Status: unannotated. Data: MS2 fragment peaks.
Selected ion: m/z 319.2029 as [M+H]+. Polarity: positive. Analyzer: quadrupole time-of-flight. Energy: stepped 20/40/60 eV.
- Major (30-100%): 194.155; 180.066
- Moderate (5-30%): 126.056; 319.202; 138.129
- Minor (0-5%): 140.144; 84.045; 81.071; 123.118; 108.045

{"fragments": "194.155 C12H20NO+, 180.066 C9H10NO3+, 126.056 C6H8NO2+", "formula": "C18H26N2O3", "rdbe": "7", "groups": "amide, phenol, pyridine, pyrrolidine", "smiles": "Cc1cc(O)cc(=O)n1CCC(=O)N1CC(C)(C)C2CCCC21"}
